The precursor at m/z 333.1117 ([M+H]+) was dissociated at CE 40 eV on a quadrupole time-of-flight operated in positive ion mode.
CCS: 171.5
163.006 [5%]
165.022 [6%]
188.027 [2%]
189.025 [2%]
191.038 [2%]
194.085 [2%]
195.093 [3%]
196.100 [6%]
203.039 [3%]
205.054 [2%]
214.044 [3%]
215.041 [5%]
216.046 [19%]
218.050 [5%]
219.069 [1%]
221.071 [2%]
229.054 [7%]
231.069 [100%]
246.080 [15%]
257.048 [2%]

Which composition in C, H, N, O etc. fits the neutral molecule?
C16H17ClN4O2
What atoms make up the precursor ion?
C16H18ClN4O2+
What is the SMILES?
Cc1noc(CC2(O)CCCN(c3cc(Cl)ccc3C#N)C2)n1
